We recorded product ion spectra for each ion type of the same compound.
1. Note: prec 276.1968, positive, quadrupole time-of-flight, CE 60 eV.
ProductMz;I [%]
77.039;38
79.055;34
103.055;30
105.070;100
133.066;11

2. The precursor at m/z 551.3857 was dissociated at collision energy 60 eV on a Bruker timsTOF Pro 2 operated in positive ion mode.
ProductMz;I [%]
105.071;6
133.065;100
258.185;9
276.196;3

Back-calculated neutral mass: 275.1895 from 276.1968 as [M+H]+, 275.1892 from 551.3857 as [2M+H]+.
Formula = C17H25NO2
Fragments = from the [2M+H]+ precursor, 276.196 C17H26NO2+; 258.185 C17H24NO+; 133.065 C9H9O+; 105.071 C8H9+
Smiles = CCCC1(O)CCN(C(=O)c2c(C)cccc2C)CC1
